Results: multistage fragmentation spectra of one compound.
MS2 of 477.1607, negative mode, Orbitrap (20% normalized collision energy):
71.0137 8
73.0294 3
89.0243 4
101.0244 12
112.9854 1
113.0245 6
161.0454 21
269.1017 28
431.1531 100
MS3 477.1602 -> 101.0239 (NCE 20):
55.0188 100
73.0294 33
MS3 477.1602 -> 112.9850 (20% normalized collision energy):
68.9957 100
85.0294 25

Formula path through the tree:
C20H29O13- -(C16H24O10)-> C4H5O3-
Q: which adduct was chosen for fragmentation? [M+HCOO]-
Which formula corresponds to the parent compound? C19H28O11
Compound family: Organic oxygen compounds > Organooxygen compounds > Carbohydrates and carbohydrate conjugates
State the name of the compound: Benzyl gentiobioside
Propose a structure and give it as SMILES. OCC1OC(OCC2OC(OCc3ccccc3)C(O)C(O)C2O)C(O)C(O)C1O
